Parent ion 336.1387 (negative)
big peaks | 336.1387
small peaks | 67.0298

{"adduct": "[M-H]-", "formula": "C16H23N3O3S", "fragments": "67.0298 C3H3N2-", "smiles": "CCOc1ccc(S(=O)(=O)NCCCn2ccnc2)c(C)c1C", "instrument": "Orbitrap ID-X", "collision_energy": "NCE 20"}
